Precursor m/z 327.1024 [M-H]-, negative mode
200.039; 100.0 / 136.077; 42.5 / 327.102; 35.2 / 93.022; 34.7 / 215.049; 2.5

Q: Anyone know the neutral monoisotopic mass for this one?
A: 328.1093
Q: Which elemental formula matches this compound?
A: C14H20N2O5S
Q: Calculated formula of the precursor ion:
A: C14H19N2O5S-
Q: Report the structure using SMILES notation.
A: CC(C)Oc1cncc(S(=O)(=O)N2CCCC2(C)C(=O)O)c1
Q: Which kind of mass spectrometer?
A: Bruker timsTOF Pro 2
Q: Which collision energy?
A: 20/40/60 eV combined
Q: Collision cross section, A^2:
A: 170.0
